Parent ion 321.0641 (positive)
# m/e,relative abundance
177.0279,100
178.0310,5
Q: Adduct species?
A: [M+H]+
Q: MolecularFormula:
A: C11H11F3N4O2S
Q: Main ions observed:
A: 177.0279 C6H4F3N2O+
Q: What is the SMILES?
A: COCc1csc(NC(=O)c2cc(C(F)(F)F)n(C)n2)n1
Q: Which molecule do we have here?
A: N-[4-(methoxymethyl)-1,3-thiazol-2-yl]-1-methyl-5-(trifluoromethyl)-1H-pyrazole-3-carboxamide
Q: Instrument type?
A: Bruker timsTOF Pro 2
Q: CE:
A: 40 eV
